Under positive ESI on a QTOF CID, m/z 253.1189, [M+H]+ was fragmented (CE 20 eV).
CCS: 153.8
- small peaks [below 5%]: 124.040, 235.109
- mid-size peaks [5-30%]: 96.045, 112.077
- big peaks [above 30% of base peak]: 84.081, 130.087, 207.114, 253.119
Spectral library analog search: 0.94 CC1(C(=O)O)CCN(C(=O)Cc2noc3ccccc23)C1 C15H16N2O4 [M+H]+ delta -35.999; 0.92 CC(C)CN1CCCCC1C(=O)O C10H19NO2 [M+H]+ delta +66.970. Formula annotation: C12H16N2O4. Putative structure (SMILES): Cc1cc(CC(=O)N2CCC(C)(C(=O)O)C2)no1. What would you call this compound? 3-methyl-1-[2-(5-methyl-1,2-oxazol-3-yl)acetyl]pyrrolidine-3-carboxylic acid.
